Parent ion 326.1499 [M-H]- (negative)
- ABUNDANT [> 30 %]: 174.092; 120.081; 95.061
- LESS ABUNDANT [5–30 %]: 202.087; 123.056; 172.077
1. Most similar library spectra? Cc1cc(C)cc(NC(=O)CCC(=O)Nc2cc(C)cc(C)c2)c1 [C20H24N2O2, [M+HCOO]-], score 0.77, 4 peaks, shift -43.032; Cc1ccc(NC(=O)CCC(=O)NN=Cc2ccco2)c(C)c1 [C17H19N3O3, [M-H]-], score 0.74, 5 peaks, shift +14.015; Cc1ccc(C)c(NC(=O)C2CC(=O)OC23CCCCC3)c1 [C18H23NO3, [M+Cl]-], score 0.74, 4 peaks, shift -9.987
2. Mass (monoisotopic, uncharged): 327.1583
3. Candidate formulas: C13H22ClN7O (-0.8 ppm), C12H26ClN3O5 (+3.3 ppm), C18H21N3O3 (-3.4 ppm), C10H23ClFN7O2 (-4.3 ppm); 18 CHNOPSFCl formulas within 5 ppm
4. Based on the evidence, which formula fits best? C18H21N3O3
5. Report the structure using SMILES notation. CC(=NNC(=O)CCC(=O)Nc1ccc(C)c(C)c1)c1ccco1
6. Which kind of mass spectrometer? Orbitrap ID-X
7. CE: 60% (normalized)
